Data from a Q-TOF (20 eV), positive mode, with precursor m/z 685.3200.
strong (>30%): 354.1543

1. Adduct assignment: [2M+Na]+
2. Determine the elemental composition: C16H21N5O3
3. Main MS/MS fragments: 354.1543 C16H21N5NaO3+
